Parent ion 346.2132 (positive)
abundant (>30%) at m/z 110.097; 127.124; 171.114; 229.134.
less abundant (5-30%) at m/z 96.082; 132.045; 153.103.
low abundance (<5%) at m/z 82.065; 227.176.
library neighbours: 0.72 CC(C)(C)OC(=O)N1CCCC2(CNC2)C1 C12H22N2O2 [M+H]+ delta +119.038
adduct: [M+H]+
neutral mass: 345.2052
formula: C19H27N3O3
rdbe: 8
groups: tertiary amine; carbamate; benzene ring; piperidine
smiles: CC(C)(C)OC(=O)NCC1CCN(Cc2nc3ccccc3o2)CC1
instrument: Bruker timsTOF Pro 2
collision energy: 40 eV
ccs: 184.6
